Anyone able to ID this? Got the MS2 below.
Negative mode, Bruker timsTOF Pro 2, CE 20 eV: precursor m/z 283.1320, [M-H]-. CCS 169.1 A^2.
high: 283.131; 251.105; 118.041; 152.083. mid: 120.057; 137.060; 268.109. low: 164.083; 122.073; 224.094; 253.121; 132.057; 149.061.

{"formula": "C14H16N6O", "smiles": "COC1CC(c2nc(C)n[nH]2)N(c2ccc(C#N)nc2)C1"}
